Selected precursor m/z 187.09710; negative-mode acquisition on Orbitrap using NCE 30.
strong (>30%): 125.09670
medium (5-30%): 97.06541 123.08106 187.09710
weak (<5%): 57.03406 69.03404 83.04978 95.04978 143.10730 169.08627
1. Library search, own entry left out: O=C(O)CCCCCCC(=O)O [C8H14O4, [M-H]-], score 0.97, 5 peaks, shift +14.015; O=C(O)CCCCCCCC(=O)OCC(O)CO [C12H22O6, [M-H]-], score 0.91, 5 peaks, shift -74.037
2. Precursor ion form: [M-H]-
3. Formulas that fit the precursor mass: C9H16O4 (-2.6 ppm), C10H17FS (+4.7 ppm)
4. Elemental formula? C9H16O4
5. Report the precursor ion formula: C9H15O4-
6. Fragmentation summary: 125.09670 C8H13O-, 123.08106 C8H11O-, 97.06541 C6H9O-, 57.03406 C3H5O-
7. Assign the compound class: Lipids and lipid-like molecules > Fatty Acyls > Fatty acids and conjugates
8. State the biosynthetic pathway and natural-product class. Fatty acids > Fatty Acids and Conjugates
9. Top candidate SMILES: O=C(O)CCCCCCCC(=O)O
10. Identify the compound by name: azelaic acid
